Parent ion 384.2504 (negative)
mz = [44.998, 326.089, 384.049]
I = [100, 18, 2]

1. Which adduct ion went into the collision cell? [M+HCOO]-
2. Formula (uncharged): C18H33N3O3
3. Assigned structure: CC1CN(C(=O)NCC2CCOC3(CCC3)C2)CC(C)N1CCO
4. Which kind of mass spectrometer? Orbitrap ID-X
5. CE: 20% (normalized)
